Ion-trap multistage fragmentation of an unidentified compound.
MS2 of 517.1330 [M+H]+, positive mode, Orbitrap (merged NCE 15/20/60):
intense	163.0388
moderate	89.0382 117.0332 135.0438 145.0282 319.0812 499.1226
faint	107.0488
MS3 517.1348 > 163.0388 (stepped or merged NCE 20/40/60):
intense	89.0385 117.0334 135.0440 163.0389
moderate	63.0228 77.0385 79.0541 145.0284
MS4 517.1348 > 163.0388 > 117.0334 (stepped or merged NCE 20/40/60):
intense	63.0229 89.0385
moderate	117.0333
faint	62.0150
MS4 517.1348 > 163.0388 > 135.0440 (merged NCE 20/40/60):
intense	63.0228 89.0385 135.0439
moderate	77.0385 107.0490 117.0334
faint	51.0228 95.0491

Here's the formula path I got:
C25H25O12+ -(C16H18O9)-> C9H7O3+ -(CH2O2)-> C8H5O+
C25H25O12+ -(C16H18O9)-> C9H7O3+ -(CO)-> C8H7O2+
{"formula": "C25H24O12", "class": "Alcohols and polyols", "smiles": "O=C(C=Cc1ccc(O)c(O)c1)OC1CC(O)(C(=O)O)CC(OC(=O)C=Cc2ccc(O)c(O)c2)C1O", "name": "Dicaffeoylquinic acid", "reported_from": "Ipomoea batatas, Solidago canadensis, Pyrus communis, Phagnalon rupestre and others"}
